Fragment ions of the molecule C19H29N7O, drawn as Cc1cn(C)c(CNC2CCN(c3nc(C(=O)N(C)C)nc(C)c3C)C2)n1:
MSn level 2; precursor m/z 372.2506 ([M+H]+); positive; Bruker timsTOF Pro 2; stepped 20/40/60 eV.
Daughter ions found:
STRONG: 372.253 [C19H30N7O+] 109.077 [C6H9N2+] | MEDIUM: 276.183 [C14H22N5O+] 175.099 [C9H11N4+]
CCS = 190.9
